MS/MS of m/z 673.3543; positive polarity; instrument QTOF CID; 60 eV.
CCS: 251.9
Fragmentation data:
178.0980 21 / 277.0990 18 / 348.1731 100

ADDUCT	[2M+Na]+
NEUTRAL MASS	325.1824
FORMULA	C16H27N3O2S
PRECURSOR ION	C32H54N6NaO4S2+
SMILES	O=C(NC1CCC(C(=O)N2CCSCC2)CC1)N1CCCC1
